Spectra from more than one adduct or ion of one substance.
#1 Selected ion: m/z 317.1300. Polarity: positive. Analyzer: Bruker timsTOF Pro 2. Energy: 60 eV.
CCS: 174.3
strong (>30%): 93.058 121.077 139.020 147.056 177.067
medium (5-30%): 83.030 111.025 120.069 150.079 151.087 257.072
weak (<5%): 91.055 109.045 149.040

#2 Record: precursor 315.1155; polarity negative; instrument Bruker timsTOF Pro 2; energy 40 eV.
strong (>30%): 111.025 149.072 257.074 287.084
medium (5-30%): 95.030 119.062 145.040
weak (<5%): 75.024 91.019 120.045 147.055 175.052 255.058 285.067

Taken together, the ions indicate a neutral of 316.1227 from 317.1300 as [M+H]+, 316.1228 from 315.1155 as [M-H]-.
{"formula": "C17H17FN2O3", "fragments": "from the [M-H]- precursor, 287.084 C15H12FN2O3-; 257.074 C14H10FN2O2-; 149.072 C8H9N2O-; 119.062 C7H7N2-; 111.025 C6H4FO-", "smiles": "CCOc1c(F)cccc1C(=O)Nc1cnc2c(c1)COCC2"}
